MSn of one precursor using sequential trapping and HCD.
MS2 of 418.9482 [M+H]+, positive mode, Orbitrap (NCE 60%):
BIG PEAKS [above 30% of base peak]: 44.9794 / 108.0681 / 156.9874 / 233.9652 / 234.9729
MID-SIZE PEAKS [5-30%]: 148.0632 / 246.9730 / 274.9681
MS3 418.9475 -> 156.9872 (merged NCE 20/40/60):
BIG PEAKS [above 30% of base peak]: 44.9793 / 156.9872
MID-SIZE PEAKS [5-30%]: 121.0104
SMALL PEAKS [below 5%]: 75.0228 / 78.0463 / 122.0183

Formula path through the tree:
C14H13ClIN2OS+ -(C7H7IN2O)-> C7H6ClS+
Formula: C14H12ClIN2OS
Smiles: Cc1cc(I)cnc1NC(=O)CSc1ccc(Cl)cc1
